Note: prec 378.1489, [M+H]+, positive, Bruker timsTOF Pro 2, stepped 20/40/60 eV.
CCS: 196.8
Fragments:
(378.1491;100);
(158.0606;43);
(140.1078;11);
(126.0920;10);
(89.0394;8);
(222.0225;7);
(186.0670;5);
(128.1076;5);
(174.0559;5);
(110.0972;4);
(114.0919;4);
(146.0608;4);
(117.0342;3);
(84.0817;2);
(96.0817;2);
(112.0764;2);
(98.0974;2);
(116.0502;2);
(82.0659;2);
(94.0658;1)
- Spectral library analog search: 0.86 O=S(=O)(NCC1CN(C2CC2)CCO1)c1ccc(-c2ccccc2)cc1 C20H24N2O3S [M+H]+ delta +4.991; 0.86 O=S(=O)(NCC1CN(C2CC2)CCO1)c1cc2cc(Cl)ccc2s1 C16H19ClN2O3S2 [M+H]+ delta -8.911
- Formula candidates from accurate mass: C13H26F2NO7P (+0.3 ppm), C18H23N3O4S (+1.8 ppm), C11H17F6N7O (+4.6 ppm), C12H28NO10P (-9.2 ppm); 99 CHNOPSFCl formulas within 10 ppm
- what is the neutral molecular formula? C18H23N3O4S
- Label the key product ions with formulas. 158.0606 C10H8NO+, 140.1078 C8H14NO+, 126.0920 C7H12NO+
- Propose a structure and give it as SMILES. Cc1nc(-c2ccc(S(=O)(=O)NCC3CN(C4CC4)CCO3)cc2)co1
